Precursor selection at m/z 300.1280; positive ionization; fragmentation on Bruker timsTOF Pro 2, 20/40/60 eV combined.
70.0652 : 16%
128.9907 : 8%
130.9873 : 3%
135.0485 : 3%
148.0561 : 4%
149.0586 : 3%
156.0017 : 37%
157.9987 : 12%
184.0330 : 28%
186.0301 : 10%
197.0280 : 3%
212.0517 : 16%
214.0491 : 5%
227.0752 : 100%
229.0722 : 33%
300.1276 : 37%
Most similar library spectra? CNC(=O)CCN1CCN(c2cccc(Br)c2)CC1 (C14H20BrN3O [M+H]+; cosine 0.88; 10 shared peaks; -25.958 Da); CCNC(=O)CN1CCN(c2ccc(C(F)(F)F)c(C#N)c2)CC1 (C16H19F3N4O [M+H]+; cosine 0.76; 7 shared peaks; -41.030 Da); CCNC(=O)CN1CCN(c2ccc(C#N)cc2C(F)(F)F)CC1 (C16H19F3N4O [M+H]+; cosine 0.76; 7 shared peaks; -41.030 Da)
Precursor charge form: [M+H]+
Neutral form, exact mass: 299.1201
Deduce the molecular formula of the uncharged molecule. C14H19ClFN3O
Annotated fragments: 227.0752 C11H13ClFN2+, 184.0330 C9H8ClFN+, 156.0017 C7H4ClFN+, 128.9907 C6H3ClF+, 70.0652 C4H8N+
How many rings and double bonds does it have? 6
Canonical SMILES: CNC(=O)CCN1CCN(c2ccc(F)cc2Cl)CC1
